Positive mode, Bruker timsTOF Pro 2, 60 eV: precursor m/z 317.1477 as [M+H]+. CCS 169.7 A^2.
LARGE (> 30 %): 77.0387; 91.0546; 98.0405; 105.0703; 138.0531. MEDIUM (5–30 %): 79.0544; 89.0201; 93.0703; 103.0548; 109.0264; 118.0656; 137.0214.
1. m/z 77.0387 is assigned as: C6H5+
2. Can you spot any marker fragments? 91.0546 = benzyl/tropylium, 77.0387 = phenyl
3. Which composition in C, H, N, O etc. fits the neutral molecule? C15H19F3N2O2
4. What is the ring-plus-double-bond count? 6
5. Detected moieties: amide, methoxy, secondary amine, benzene ring, pyrrolidine, trifluoromethyl
6. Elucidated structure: C(=O)(NCc1ccccc1COC)C1CNCC1C(F)(F)F
